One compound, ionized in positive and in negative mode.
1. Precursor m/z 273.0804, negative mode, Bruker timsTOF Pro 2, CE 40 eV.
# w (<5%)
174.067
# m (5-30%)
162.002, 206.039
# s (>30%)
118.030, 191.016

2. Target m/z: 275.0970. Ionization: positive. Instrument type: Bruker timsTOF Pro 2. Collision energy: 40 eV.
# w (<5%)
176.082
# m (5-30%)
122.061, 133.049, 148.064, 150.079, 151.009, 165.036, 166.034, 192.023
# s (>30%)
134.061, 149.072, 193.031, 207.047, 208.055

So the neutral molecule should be 274.0877 from 273.0804 as [M-H]-, 274.0897 from 275.0970 as [M+H]+.
formula: C13H14N4OS
fragments: from the [M-H]- precursor, 206.039 C9H8N3OS-, 191.016 C8H5N3OS-
smiles: C(C#N)CCSc1nnc(-c2ccc(OC)cc2)[nH]1
